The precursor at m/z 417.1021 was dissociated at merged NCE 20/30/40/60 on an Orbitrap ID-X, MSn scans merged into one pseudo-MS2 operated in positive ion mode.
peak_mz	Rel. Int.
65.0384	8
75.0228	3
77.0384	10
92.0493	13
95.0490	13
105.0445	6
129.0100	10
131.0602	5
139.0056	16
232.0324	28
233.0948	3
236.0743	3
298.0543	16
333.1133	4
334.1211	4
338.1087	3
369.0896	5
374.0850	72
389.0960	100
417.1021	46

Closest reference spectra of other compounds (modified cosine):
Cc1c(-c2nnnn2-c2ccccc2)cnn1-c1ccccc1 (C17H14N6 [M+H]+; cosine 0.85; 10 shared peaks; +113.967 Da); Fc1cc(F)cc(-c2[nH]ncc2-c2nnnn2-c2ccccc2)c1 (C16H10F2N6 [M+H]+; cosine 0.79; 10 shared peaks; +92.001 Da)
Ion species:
[M+H]+
Monoisotopic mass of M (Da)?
416.0953
Composition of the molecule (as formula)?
C22H14ClFN6
What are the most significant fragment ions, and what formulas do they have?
236.0743 C15H9FN2+; 77.0384 C6H5+; 75.0228 C6H3+
Diagnostic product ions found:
77.0384 = phenyl
Which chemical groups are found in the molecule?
benzene ring; pyrazole; aryl fluoride; aryl chloride
Identify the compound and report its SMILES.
Fc1ccccc1-c1c(-c2nnnn2-c2ccccc2)cnn1-c1cccc(Cl)c1
Compound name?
5-[1-(3-chlorophenyl)-5-(2-fluorophenyl)-1H-pyrazol-4-yl]-1-phenyl-1H-tetraazole
